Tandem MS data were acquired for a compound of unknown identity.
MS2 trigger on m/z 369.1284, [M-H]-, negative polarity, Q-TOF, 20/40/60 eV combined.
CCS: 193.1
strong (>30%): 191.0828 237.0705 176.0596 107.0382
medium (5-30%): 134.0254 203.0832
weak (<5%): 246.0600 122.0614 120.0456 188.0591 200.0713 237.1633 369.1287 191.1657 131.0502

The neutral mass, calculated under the [M-H]- assumption, is 369.1284 + 1.0073 = 370.1357 Da.
At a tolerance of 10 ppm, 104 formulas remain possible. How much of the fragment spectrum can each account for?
C13H22N8OS2 -0.3 ppm, 100%
C15H25F3N2OS2 -1.0 ppm, 100%
C20H22N2O3S +1.5 ppm, 100%
C17H23FN2O4S -1.6 ppm, 100%
Both C20H22N2O3S and C13H22N8OS2 account for the product ions equally. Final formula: C20H22N2O3S (+1.5 ppm, RDBE 11).
The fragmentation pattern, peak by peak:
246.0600 C13H12NO2S-, loss of C7H9NO
237.0705 C11H13N2O2S-, loss of C9H8O
203.0832 C11H11N2O2-, loss of C9H10OS
191.0828 C10H11N2O2-, loss of C10H10OS
176.0596 C9H8N2O2-, loss of C11H13OS
134.0254 C7H4NO2-, loss of C13H17NOS
107.0382 C6H5NO-, loss of C14H16NO2S
Structure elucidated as COc1ccc(NC(=O)C2CSCN2C(=O)Cc2cccc(C)c2)cc1; its formula is C20H22N2O3S.
